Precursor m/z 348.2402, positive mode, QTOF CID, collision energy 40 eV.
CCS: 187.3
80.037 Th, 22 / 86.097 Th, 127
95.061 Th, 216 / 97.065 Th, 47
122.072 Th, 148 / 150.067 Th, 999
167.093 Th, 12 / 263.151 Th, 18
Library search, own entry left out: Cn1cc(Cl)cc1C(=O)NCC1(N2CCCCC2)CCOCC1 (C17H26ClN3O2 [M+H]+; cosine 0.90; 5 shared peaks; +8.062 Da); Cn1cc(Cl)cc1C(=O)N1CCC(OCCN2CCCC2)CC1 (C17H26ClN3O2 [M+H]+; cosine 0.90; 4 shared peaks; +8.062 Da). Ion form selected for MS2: [M+H]+. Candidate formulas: C18H29N5O2 (+2.3 ppm), C15H33N5O2S (-7.4 ppm), C16H28F3N5 (+9.3 ppm); 13 CHNOPSFCl formulas within 10 ppm. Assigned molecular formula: C18H29N5O2. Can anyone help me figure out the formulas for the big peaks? 150.067 C7H8N3O+, 122.072 C6H8N3+, 97.065 C6H9O+, 86.097 C5H12N+. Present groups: amide; tertiary amine; piperidine. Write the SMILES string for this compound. CN(C)c1cnc(C(=O)NCC2(N3CCCCC3)CCOCC2)cn1.
